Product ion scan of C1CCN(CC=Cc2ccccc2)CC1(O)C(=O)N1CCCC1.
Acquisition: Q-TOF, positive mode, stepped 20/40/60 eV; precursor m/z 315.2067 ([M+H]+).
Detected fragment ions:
117.0703   1.000, 315.2075   0.505, 115.0546   0.406, 91.0544   0.201, 197.1290   0.023
